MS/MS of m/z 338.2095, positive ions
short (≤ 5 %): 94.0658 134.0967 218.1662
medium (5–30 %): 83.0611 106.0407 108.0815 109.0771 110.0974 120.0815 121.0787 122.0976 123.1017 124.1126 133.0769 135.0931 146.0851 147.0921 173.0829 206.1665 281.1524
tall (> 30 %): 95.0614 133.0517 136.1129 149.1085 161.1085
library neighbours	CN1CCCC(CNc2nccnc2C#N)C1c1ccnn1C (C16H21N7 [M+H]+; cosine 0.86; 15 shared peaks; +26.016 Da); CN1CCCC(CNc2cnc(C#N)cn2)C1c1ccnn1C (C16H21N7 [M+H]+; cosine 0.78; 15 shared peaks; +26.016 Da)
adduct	[M+H]+
formula	C18H23N7
precursor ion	C18H24N7+
fragments	161.1085 C10H13N2+; 149.1085 C9H13N2+; 133.0517 C6H5N4+
smiles	Cn1nccc1C1C(CNc2cnc(C#N)cn2)CCCN1C1CC1
instrument	Bruker timsTOF Pro 2
collision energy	40 eV
ccs	185.7
